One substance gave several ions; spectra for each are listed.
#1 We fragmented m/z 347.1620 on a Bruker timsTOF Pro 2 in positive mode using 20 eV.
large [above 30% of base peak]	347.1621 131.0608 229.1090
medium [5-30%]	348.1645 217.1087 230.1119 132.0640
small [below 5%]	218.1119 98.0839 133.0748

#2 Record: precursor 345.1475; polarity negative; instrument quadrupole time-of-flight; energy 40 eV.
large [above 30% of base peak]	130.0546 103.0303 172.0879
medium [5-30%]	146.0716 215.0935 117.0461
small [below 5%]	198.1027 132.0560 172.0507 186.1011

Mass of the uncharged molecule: 346.1547 from 347.1620 as [M+H]+, 346.1548 from 345.1475 as [M-H]-.
Anyone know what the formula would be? C19H18N6O
Assigned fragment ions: from the [M+H]+ precursor, 229.1090 C12H13N4O+, 217.1087 C11H13N4O+, 131.0608 C8H7N2+
SMILES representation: N#Cc1ccc(C(=O)N2CCN(Cc3nc4ccccc4[nH]3)CC2)nc1
